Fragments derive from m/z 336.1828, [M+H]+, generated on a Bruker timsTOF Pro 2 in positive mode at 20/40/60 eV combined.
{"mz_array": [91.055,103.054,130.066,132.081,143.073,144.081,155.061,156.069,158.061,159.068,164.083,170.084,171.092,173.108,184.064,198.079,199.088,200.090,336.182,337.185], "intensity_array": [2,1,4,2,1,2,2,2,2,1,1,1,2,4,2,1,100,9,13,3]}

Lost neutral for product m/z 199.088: C7H11N3
Provide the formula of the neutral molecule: C19H21N5O
Identify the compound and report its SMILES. Cc1cccc(-n2ncc(C(=O)N3CCCC3c3ccn[nH]3)c2C)c1
